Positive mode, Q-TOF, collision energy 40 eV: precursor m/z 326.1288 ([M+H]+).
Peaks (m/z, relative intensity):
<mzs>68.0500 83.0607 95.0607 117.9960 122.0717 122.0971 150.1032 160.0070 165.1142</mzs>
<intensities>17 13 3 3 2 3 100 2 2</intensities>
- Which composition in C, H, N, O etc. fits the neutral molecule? C13H19N5O3S
- What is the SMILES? CCc1nc2n(n1)CCCC2NS(=O)(=O)c1c(C)noc1C
- Molecule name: N-{2-ethyl-5H,6H,7H,8H-[1,2,4]triazolo[1,5-a]pyridin-8-yl}-3,5-dimethyl-1,2-oxazole-4-sulfonamide
